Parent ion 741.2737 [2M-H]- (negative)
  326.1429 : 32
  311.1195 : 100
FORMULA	C17H25NO6S
FRAGMENTS	326.1429 C16H24NO4S-
SMILES	COc1ccc(CC(=O)O)cc1S(=O)(=O)N(C)C1CCC(OC)CC1
NAME	2-{4-methoxy-3-[(4-methoxycyclohexyl)(methyl)sulfamoyl]phenyl}acetic acid
INSTRUMENT	Bruker timsTOF Pro 2
COLLISION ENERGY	40 eV
CCS	257.4
